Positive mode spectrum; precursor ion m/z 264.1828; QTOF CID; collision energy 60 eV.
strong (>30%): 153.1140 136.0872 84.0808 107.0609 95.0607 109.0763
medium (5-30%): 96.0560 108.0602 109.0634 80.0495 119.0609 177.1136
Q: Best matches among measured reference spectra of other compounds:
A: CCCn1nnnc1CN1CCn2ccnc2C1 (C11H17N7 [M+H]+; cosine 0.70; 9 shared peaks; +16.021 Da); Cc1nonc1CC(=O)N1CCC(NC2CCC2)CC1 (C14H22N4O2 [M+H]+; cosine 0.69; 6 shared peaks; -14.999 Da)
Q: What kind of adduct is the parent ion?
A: [M+H]+
Q: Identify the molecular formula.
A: C13H21N5O
Q: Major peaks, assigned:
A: 153.1140 C7H13N4+; 136.0872 C7H10N3+; 119.0609 C7H7N2+; 109.0763 C6H9N2+; 107.0609 C6H7N2+; 95.0607 C5H7N2+; 84.0808 C5H10N+; 80.0495 C5H6N+
Q: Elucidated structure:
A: Cc1cc(N(C)C)nc(NC2CCCCNC2=O)n1
